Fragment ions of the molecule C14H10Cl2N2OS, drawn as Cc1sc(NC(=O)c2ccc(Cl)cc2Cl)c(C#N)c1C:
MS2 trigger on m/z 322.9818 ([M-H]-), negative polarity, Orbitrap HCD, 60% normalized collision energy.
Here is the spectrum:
41.998:0.38
57.975:0.17
65.014:0.09
70.995:0.17
108.045:0.13
115.030:0.44
117.045:0.10
122.006:0.11
133.040:0.30
144.961:0.21
149.017:1.00
150.025:0.14
